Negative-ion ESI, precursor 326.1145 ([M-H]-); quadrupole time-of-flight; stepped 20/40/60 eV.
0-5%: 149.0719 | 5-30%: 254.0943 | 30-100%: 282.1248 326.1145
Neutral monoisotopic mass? 327.1219. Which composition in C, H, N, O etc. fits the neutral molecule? C17H17N3O4. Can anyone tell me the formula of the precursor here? C17H16N3O4-. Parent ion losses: CO2 (carbon dioxide) to 282.1248. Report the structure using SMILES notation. CCn1cnc2c(c1=O)CCN(C(=O)c1ccc(C(=O)O)cc1)C2. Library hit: 4-{3-ethyl-4-oxo-3H,4H,5H,6H,7H,8H-pyrido[3,4-d]pyrimidine-7-carbonyl}benzoic acid.
